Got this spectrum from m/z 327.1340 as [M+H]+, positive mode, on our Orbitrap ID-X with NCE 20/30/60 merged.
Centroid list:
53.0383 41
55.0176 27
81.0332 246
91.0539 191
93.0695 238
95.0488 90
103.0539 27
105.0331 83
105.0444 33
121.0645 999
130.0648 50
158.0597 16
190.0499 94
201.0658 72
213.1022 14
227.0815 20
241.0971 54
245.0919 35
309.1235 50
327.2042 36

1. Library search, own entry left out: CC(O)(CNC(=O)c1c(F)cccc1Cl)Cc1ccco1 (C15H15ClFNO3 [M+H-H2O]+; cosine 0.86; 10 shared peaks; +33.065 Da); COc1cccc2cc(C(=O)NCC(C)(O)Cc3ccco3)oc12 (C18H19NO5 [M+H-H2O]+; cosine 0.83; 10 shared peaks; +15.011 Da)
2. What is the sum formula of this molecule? C18H18N2O4
3. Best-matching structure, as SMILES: CC(O)(CNC(=O)c1cc(-c2ccccc2)on1)Cc1ccco1
